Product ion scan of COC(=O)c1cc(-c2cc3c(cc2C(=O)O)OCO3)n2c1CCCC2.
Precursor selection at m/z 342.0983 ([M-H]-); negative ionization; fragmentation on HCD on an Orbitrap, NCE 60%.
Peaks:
153.0581,30
170.0608,18
181.0893,17
182.0605,16
183.0689,14
197.0481,19 (C12H7NO2-)
210.0563,13 (C13H8NO2-)
212.0716,100 (C13H10NO2-)
240.1032,31 (C15H14NO2-)
241.0747,23 (C14H11NO3-)
242.0824,28 (C14H12NO3-)
